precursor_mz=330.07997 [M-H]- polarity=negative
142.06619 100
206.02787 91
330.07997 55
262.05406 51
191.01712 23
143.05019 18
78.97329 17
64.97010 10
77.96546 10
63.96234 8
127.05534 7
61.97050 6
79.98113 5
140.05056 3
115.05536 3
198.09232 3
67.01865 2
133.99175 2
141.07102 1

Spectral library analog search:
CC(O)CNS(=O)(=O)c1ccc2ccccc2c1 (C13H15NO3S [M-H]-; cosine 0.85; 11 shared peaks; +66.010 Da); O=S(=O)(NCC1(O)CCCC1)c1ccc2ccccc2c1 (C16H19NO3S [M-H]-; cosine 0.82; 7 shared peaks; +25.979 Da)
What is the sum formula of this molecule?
C17H17NO4S
Which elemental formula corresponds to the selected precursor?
C17H16NO4S-
Can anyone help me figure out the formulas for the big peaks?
262.05406 C13H12NO3S-; 206.02787 C10H8NO2S-; 191.01712 C10H7O2S-; 78.97329 HNO2S-; 64.97010 HO2S-
Q: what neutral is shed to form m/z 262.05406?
C4H4O
Which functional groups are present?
alcohol; sulfonamide; benzene ring; furan
Top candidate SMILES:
CC(O)(CNS(=O)(=O)c1cccc2ccccc12)c1ccco1
Which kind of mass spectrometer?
Orbitrap ID-X, MSn scans merged into one pseudo-MS2
Energy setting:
NCE 20/40/45/60 merged
